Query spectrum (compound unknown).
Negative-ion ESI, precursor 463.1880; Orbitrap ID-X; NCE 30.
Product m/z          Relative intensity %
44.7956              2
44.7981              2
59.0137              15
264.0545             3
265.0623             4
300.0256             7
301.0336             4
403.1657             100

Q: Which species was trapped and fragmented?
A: [M-H]-
Q: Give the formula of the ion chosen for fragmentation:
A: C25H32ClO6-
Q: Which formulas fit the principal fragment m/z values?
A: 403.1657 C23H28ClO4-; 265.0623 C14H14ClO3-; 59.0137 C2H3O2-
Q: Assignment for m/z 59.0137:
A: C2H3O2-
Q: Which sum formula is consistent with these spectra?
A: C25H33ClO6
Q: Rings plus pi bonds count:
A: 9
Q: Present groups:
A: ester, ketone, aldehyde, phenol, benzene ring, aryl chloride
Q: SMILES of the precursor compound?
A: c1(C=O)c(C)c(Cl)c(O)c(CC=C(C)C(CC2(C)C(C)CCC(=O)C2C)OC(C)=O)c1O
Q: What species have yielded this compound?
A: Neonectria coccinea, Nectria selenosporii
